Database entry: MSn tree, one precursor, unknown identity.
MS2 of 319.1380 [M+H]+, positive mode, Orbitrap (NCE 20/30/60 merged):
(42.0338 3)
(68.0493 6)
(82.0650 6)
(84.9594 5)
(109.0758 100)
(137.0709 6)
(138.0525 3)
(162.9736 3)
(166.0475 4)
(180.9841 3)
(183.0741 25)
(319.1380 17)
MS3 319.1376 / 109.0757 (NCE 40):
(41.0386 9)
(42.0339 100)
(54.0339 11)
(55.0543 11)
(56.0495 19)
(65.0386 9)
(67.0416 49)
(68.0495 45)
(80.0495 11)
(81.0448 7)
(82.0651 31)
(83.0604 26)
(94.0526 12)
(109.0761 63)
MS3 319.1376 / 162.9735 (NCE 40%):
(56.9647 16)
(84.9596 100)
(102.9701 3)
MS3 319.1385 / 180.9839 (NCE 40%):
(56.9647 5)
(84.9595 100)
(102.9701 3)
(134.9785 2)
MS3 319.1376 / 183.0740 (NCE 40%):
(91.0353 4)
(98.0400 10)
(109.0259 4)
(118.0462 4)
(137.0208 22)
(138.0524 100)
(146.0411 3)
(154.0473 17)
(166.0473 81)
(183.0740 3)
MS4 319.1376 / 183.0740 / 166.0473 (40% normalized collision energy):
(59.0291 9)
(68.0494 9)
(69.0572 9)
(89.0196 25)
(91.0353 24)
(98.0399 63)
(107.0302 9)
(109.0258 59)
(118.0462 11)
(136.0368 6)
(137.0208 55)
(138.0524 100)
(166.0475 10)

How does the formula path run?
C13H18F3N4O2+, minus C7H9F3N2O2 gives C6H9N2+
C13H18F3N4O2+, minus C7H8N2O gives C6H10F3N2O+, minus H3N gives C6H7F3NO+
FORMULA	C13H17F3N4O2
SMILES	CC(C(=O)N1CC(C(N)=O)C(C(F)(F)F)C1)c1cnn(C)c1
